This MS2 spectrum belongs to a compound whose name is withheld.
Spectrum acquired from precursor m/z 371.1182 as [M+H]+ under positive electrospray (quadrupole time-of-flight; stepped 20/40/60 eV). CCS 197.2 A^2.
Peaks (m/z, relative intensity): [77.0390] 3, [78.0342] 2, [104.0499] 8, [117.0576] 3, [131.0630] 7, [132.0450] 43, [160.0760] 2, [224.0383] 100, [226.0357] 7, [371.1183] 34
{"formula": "C18H18N4O3S", "smiles": "O=C(NCc1nc2ccccc2[nH]1)c1ccc(N2CCCS2(=O)=O)cc1"}
